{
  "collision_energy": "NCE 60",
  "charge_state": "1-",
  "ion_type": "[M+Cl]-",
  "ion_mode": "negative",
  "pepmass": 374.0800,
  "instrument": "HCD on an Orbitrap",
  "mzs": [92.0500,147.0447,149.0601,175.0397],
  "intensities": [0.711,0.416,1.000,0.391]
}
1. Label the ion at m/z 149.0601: C9H9O2-
2. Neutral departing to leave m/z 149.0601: C10H8ClNO3
3. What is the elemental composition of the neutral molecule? C19H17NO5
4. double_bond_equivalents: 12
5. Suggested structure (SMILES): O=C(O)c1ccc(NC(=O)C2CC2c2ccc3c(c2)OCCO3)cc1
